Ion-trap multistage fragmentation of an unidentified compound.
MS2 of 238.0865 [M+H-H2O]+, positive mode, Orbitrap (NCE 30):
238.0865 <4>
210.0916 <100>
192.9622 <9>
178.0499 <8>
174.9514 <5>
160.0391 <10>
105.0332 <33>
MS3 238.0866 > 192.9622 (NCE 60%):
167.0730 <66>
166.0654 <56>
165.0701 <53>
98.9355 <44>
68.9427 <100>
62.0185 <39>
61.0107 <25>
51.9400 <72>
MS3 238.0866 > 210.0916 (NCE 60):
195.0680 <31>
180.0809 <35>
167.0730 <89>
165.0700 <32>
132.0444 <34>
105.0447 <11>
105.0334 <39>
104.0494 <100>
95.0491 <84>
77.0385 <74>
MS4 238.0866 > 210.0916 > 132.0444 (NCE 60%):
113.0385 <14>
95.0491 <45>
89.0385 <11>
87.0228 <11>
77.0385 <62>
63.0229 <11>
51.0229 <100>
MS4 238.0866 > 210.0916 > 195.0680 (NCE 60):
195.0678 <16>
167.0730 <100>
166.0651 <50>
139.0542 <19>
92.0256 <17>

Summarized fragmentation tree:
C15H12NO2+ -(CO)-> C14H12NO+ -(C6H6)-> C8H6NO+
C15H12NO2+ -(CO)-> C14H12NO+ -(CH3)-> C13H9NO+
1. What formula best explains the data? C15H13NO3
2. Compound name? Amfenac
3. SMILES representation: c1ccccc1C(=O)c1cccc(CC(=O)O)c1N
